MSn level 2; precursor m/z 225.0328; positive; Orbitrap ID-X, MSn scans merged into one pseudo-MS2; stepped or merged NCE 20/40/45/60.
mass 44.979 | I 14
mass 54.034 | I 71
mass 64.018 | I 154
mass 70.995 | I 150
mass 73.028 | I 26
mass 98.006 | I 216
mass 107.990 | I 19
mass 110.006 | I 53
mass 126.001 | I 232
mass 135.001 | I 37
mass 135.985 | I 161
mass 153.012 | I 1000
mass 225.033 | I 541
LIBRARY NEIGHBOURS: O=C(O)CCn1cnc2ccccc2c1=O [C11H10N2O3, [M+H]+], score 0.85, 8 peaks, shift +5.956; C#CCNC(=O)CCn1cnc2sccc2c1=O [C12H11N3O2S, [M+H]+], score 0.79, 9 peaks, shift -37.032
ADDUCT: [M+H]+
FORMULA: C9H8N2O3S
FRAGMENTS: 153.012 C6H5N2OS+, 135.985 C6H2NOS+, 135.001 C6H3N2S+
SMILES: O=C(O)CCn1cnc2ccsc2c1=O
